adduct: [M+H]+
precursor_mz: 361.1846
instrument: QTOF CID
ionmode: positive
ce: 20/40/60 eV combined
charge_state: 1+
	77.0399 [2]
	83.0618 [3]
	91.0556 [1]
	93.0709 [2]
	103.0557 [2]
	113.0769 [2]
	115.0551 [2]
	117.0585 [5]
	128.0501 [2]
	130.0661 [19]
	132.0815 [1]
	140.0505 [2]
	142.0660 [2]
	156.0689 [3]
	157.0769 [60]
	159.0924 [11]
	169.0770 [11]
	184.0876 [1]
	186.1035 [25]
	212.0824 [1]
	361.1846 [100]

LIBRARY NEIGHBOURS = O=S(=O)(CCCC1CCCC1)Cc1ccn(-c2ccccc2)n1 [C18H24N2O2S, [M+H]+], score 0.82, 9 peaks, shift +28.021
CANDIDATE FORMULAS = C19H22F2N4O (+3.2 ppm), C15H29N4O2PS (+6.8 ppm), C15H31Cl2FN2O2 (+7.4 ppm); 60 CHNOPSFCl formulas within 10 ppm
FORMULA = C19H22F2N4O
FRAGMENTS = 169.0770 C8H10FN2O+; 159.0924 C7H12FN2O+; 157.0769 C7H10FN2O+; 130.0661 C6H9FNO+; 83.0618 C4H7N2+
GROUPS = urea, benzene ring, pyrazole
SMILES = O=C(NC1CCC(C(F)F)CC1)N1Cc2cnn(-c3ccccc3)c2C1
NAME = N-[4-(difluoromethyl)cyclohexyl]-1-phenyl-1H,4H,5H,6H-pyrrolo[3,4-c]pyrazole-5-carboxamide
